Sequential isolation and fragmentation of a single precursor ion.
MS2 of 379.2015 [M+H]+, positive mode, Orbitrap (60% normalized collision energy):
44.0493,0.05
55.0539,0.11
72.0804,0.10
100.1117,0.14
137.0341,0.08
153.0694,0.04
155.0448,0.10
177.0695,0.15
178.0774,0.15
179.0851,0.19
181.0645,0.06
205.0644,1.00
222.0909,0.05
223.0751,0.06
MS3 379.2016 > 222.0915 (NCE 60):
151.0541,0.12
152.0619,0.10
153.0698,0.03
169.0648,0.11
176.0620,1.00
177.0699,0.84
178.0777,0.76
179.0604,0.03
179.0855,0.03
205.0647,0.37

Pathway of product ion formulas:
C23H27N2O3+ -(C8H15NO2)-> C15H12NO+
1. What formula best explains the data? C23H26N2O3
2. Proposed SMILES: C1CCCCCC1OC(=O)C1=C(C)NC(=O)NC1c1cccc2ccccc12
